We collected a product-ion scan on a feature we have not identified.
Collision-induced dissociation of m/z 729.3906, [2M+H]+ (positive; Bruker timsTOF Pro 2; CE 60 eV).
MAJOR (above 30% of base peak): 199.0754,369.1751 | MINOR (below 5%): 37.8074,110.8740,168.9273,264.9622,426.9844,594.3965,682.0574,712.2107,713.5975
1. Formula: C21H24N4O2
2. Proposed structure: Cc1oc(-c2ccccc2)c(C(=O)N2CCN(c3cnn(C)c3)CC2)c1C
